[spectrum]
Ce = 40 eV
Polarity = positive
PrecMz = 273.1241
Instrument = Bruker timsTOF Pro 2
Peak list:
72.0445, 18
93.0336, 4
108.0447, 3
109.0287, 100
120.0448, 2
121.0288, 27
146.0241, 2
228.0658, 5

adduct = [M+H]+
formula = C15H16N2O3
smiles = Cc1ccc(C(=O)Nc2ccc(C(=O)N(C)C)cc2)o1
